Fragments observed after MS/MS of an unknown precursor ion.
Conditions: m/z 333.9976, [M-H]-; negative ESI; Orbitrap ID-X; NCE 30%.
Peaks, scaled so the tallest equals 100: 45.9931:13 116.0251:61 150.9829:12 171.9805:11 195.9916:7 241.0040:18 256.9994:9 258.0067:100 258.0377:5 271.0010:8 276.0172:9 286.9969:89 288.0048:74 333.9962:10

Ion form [M-H]-; neutral M computed as 333.9976 + 1.0073 = 335.0049.
Taking C12H6ClN5O5 from the 46 candidates at 5 ppm (-2.6 ppm error, RDBE 12).
Taking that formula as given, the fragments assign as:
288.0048 C12H5ClN4O3-, loss of a nitro radical (NO2)
286.9969 C12H4ClN4O3-, loss of HNO2
271.0010 C12H4ClN4O2-, loss of HNO3
258.0067 C12H5ClN3O2-, loss of N2O3
256.9994 C12H4ClN3O2-, loss of HN2O3
241.0040 C12H4ClN3O-, loss of HN2O4
116.0251 C6H2N3-, loss of C6H3ClN2O5
45.9931 NO2-, loss of C12H5ClN4O3
Name: HIF-2alpha-IN-3; Formula: C12H6ClN5O5; SMILES: O=[N+]([O-])c1cc(Nc2ccc3nonc3c2[N+](=O)[O-])ccc1Cl
